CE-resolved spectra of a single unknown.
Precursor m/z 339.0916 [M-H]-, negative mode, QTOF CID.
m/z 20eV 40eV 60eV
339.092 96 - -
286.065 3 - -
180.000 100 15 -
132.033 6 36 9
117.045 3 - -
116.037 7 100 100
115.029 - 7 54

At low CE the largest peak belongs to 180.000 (C7H4N2O2S-); by high CE, 116.037 (C7H4N2-) is largest.
What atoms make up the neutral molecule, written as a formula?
C17H16N4O2S
Proposed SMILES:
Cc1cccc(N(CCC#N)S(=O)(=O)c2c[nH]c3ncccc23)c1
